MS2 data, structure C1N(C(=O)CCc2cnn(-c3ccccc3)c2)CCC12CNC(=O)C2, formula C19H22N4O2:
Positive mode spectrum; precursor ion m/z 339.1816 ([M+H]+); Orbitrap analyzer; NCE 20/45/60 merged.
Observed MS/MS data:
<pre>
55.0178;3%
82.0651;3%
95.0491;3%
104.0495;3%
105.0698;3%
112.0757;7%
117.0573;3%
124.0757;4%
128.0495;6%
130.0652;12%
141.1022;55%
142.0526;2%
145.0761;3%
146.0601;5%
156.0682;3%
157.0761;100%
199.0866;30%
339.1817;68%
</pre>
